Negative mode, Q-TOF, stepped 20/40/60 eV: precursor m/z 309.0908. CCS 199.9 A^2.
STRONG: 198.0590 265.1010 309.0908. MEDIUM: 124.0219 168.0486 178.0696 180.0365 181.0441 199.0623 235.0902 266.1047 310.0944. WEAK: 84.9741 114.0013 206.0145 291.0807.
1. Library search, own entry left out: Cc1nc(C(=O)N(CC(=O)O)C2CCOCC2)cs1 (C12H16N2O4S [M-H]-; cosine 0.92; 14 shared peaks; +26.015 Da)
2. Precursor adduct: [M-H]-
3. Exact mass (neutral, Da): 310.0987
4. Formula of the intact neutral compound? C14H18N2O4S
5. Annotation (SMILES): O=C(O)CN(C(=O)c1csc(C2CC2)n1)C1CCOCC1
